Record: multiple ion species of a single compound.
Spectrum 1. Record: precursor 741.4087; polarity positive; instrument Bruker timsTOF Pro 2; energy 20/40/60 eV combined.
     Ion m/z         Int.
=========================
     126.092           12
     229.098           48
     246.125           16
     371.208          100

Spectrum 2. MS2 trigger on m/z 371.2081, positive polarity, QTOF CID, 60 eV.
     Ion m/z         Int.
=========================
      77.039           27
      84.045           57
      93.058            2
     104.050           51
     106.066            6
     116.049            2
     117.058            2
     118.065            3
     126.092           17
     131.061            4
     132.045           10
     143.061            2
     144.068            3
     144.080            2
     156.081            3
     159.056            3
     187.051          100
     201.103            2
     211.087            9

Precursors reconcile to 370.2007 from 741.4087 as [2M+H]+, 370.2008 from 371.2081 as [M+H]+.
{"formula": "C20H26N4O3", "fragments": "from the [2M+H]+ precursor, 371.208 C20H27N4O3+, 246.125 C13H16N3O2+, 229.098 C13H13N2O2+, 126.092 C7H12NO+", "smiles": "c1c(OCCC)c(C(=O)NC2CC(=O)N(C(C)C)C2)nn1-c1ccccc1"}
